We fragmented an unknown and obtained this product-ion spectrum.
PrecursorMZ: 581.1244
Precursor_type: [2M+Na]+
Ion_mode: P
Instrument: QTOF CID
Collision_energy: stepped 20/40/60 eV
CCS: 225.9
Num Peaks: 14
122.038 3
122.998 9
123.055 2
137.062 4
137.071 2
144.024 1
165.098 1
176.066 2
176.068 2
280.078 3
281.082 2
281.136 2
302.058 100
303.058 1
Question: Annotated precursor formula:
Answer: C24H26N6NaO6S2+
Question: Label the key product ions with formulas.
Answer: 122.998 C3H4N2NaS+
Question: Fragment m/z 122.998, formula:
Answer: C3H4N2NaS+
Question: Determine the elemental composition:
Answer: C12H13N3O3S
Question: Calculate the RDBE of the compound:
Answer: 8
Question: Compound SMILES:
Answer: COc1cc(CNC(=O)Nc2nccs2)ccc1O
